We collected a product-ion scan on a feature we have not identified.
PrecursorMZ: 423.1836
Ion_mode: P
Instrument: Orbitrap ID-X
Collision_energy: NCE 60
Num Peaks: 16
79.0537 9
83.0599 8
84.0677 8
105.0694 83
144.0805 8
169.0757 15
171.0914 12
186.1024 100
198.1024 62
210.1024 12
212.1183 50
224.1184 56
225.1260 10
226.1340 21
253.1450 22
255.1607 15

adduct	[M+H]+
formula	C23H26N4O2S
smiles	Cc1ccccc1-c1ccc(N2CCN(S(=O)(=O)CCc3ccccc3)CC2)nn1
